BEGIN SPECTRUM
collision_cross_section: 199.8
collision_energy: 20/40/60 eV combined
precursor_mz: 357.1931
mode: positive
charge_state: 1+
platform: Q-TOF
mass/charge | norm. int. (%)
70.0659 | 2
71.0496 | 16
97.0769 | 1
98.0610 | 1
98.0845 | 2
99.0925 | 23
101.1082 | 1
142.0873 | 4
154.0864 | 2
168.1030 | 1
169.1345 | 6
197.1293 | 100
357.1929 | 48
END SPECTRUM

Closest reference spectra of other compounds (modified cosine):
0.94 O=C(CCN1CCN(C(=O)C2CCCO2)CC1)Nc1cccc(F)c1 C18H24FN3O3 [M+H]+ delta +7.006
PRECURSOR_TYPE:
[M+H]+
Which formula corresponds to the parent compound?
C19H24N4O3
Which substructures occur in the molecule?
amide; tertiary amine; nitrile; benzene ring; piperazine
Structure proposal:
N#Cc1ccc(NC(=O)CCN2CCN(C(=O)C3CCCO3)CC2)cc1
